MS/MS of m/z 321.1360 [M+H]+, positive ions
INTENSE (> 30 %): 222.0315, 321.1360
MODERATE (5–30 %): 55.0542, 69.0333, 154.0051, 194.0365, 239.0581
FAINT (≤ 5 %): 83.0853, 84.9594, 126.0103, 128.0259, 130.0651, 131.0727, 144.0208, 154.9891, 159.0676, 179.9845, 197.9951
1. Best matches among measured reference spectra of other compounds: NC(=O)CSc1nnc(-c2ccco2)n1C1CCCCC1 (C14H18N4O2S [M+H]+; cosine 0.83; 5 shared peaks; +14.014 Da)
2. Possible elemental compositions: C17H21ClN2O2 (-1.3 ppm), C13H19F3N4S (+1.5 ppm), C13H22FN2O4P (-4.4 ppm), C14H22ClFN2O3 (-4.9 ppm); 26 CHNOPSFCl formulas within 5 ppm
3. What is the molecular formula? C17H21ClN2O2
4. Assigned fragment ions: 239.0581 C11H12ClN2O2+; 222.0315 C11H9ClNO2+; 194.0365 C10H9ClNO+; 179.9845 C8H3ClNO2+; 154.0051 C7H5ClNO+; 83.0853 C6H11+; 69.0333 C4H5O+; 55.0542 C4H7+
5. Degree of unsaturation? 8
6. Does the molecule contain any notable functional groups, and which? amide, benzene ring, aryl chloride
7. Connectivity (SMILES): O=C(NC1CCCCC1)c1cc(NC(=O)C2CC2)ccc1Cl
8. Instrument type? Orbitrap ID-X
9. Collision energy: merged NCE 20/30/60
